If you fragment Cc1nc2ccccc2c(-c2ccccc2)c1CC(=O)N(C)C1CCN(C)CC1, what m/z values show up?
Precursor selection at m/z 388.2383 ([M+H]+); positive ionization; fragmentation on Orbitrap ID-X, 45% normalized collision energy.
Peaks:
abundant [> 30 %]: 98.096 232.112. less abundant [5–30 %]: 55.054 70.065 260.107. low abundance [≤ 5 %]: 44.049 96.080 129.138 217.089.
